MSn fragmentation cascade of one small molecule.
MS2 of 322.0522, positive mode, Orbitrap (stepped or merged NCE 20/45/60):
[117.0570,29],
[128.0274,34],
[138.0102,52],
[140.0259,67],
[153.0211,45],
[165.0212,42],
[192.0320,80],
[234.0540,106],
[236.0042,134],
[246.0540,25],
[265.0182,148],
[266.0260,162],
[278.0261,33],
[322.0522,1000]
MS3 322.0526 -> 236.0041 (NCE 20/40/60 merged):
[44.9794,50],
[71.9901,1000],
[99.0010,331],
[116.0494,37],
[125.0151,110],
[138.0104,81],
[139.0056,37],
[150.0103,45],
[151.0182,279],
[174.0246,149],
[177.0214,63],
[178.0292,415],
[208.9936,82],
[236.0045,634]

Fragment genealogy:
C13H13ClN5OS+ -(C3H6N2O)-> C10H7ClN3S+
- Adduct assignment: [M+H]+
- Chemical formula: C13H12ClN5OS
- SMILES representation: CC(=O)CSc1nnc2n1N=CN(c1cccc(Cl)c1)C2
